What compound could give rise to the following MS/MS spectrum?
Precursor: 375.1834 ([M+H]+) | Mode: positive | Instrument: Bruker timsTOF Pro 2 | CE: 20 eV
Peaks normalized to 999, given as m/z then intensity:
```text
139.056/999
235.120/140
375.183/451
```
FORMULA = C19H23FN4O3
SMILES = C1CN(Cc2ccc(OC)c(F)c2)CCN1C(=O)c1nc(C)c(C)[nH]c1=O
NAME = 3-{4-[(3-fluoro-4-methoxyphenyl)methyl]piperazine-1-carbonyl}-5,6-dimethyl-1,2-dihydropyrazin-2-one
